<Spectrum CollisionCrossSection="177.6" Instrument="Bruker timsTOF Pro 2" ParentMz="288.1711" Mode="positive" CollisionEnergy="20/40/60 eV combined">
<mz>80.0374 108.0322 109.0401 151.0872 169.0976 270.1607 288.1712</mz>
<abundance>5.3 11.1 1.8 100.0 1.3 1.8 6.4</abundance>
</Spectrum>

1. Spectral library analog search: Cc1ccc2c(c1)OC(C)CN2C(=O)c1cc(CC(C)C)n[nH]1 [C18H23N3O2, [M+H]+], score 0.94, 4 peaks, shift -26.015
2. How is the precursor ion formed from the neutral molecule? [M+H]+
3. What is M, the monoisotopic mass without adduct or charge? 287.1634
4. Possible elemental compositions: C8H23ClFN7O (+0.6 ppm), C16H21N3O2 (+1.6 ppm), C11H24F3N3S (-1.7 ppm), C14H26NO3P (-4.2 ppm); 13 CHNOPSFCl formulas within 10 ppm
5. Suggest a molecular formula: C16H21N3O2
6. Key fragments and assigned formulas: 151.0872 C8H11N2O+, 108.0322 C5H4N2O+, 80.0374 C4H4N2+
7. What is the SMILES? CCOc1ccc(NC(=O)c2cc(CC(C)C)n[nH]2)cc1
